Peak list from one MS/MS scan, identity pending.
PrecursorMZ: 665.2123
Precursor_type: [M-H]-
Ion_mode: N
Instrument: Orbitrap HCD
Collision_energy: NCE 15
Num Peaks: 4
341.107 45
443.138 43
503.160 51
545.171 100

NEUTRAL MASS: 666.2219
PRECURSOR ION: C24H41O21-
FRAGMENTS: 545.171 C20H33O17-, 503.160 C18H31O16-, 443.138 C16H27O14-, 341.107 C12H21O11-
NEUTRAL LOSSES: C6H10O5 (an anhydrohexose) to 503.160
FORMULA: C24H42O21
RDBE: 4
CLASS: Organic oxygen compounds > Organooxygen compounds > Carbohydrates and carbohydrate conjugates
NP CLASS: Carbohydrates / Saccharides
GROUPS: alcohol, glycoside
NAME: Isomaltotetraose
SMILES: OCC1OC(OCC2OC(OCC3OC(OCC4OC(O)C(O)C(O)C4O)C(O)C(O)C3O)C(O)C(O)C2O)C(O)C(O)C1O
